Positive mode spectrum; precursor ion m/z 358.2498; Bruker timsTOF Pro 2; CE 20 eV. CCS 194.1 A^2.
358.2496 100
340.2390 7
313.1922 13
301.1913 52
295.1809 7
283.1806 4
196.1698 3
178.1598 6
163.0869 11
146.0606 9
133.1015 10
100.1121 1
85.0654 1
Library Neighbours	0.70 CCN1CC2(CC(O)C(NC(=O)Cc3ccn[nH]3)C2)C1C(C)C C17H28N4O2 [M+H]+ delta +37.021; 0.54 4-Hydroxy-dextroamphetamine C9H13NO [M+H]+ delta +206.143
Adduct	[M+H]+
Neutral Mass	357.2416
Candidate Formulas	C19H36NO3P (-2.1 ppm), C12H33FN7O2P (+2.2 ppm), C21H31N3O2 (+2.5 ppm), C11H29F2N9O2 (+3.6 ppm), C26H31N (-8.8 ppm); 21 CHNOPSFCl formulas within 10 ppm
Formula	C21H31N3O2
Fragments	340.2390 C21H30N3O+; 313.1922 C19H25N2O2+; 301.1913 C18H25N2O2+; 295.1809 C19H23N2O+; 178.1598 C12H20N+; 163.0869 C9H11N2O+; 146.0606 C9H8NO+; 133.1015 C10H13+
Smiles	CCN1CC2(CC(O)C(NC(=O)c3cccnc3C3CC3)C2)C1C(C)C
